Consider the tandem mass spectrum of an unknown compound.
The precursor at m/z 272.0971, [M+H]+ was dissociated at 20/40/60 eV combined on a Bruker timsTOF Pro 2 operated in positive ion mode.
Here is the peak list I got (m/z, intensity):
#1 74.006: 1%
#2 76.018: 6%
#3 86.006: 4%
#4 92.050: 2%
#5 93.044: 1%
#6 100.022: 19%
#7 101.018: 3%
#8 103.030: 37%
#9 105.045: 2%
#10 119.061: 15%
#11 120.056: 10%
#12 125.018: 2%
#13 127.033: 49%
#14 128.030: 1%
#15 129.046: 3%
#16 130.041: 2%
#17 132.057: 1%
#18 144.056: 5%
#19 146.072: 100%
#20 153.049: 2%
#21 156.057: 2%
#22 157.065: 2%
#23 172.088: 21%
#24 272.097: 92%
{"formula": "C13H13N5S", "smiles": "N1(c2nccs2)CCN(c2ccc(C#N)cn2)CC1", "name": "6-[4-(1,3-thiazol-2-yl)piperazin-1-yl]pyridine-3-carbonitrile"}
